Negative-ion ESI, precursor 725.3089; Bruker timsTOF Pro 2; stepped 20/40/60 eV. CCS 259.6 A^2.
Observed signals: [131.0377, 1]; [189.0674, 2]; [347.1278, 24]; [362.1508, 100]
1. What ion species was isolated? [2M-H]-
2. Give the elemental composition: C21H21N3O3
3. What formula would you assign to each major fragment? 362.1508 C21H20N3O3-
4. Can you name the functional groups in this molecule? amide; lactam; methoxy; benzene ring; indole
5. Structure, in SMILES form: C(=O)(NC(C)c1ccc2c(c1)CCC(=O)N2)c1cc2ccc(OC)cc2[nH]1
6. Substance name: 6-methoxy-N-[1-(2-oxo-1,2,3,4-tetrahydroquinolin-6-yl)ethyl]-1H-indole-2-carboxamide
